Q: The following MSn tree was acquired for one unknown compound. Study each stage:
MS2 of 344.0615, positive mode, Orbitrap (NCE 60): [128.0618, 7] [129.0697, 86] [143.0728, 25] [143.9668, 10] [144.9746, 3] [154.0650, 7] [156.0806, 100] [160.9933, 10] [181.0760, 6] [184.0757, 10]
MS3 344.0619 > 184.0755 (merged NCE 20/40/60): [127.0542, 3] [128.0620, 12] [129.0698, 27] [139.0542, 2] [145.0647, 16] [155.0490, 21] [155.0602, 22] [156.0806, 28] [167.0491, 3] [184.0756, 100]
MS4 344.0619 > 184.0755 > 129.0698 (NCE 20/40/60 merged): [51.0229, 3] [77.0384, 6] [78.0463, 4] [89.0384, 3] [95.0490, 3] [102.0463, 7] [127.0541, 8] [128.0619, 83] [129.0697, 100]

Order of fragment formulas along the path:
C17H15ClN3OS+ -(C5H5ClN2S)-> C12H10NO+ -(C2HNO)-> C10H9+
What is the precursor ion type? [M+H]+. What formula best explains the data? C17H14ClN3OS. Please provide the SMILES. c12ccccc1c(NCC(=O)NN=Cc1ccc(Cl)s1)ccc2.
